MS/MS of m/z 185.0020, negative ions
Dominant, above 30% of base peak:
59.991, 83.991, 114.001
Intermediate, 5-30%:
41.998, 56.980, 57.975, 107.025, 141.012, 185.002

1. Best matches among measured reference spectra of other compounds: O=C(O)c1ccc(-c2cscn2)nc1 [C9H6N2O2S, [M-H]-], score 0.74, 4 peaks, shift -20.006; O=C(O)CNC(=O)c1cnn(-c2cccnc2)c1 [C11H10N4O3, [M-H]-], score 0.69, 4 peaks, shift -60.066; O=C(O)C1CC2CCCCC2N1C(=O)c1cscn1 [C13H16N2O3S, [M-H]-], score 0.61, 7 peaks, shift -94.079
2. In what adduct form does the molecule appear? [M-H]-
3. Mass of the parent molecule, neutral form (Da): 186.0099
4. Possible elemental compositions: C9H2F4 (+0.1 ppm), C5H8ClFO4 (-1.3 ppm), C4H8F2N2S2 (-2.3 ppm), C6H6N2O3S (-3.4 ppm), C8H7ClO3 (+4.9 ppm); 6 CHNOPSFCl formulas within 5 ppm
5. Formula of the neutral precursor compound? C6H6N2O3S
6. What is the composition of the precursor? C6H5N2O3S-
7. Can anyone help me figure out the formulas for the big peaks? 141.012 C5H5N2OS-; 114.001 C4H4NOS-; 83.991 C3H2NS-
8. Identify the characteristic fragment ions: 41.998 = cyanate
9. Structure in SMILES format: O=C(O)CNC(=O)c1cscn1
10. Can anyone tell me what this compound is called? 2-(1,3-thiazol-4-ylformamido)acetic acid
11. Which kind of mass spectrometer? Orbitrap ID-X
12. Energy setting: NCE 30
